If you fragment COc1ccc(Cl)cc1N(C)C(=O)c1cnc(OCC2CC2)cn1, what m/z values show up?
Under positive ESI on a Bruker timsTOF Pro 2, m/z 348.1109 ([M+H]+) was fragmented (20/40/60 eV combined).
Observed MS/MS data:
68.014 22
95.024 722 C4H3N2O+
123.019 656 C5H3N2O2+
142.006 53
157.029 121
172.053 350 C8H11ClNO+
177.066 999 C9H9N2O2+
195.077 49
294.064 639 C13H13ClN3O3+
348.111 99 C17H19ClN3O3+
Ion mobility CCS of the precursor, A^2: 182.2
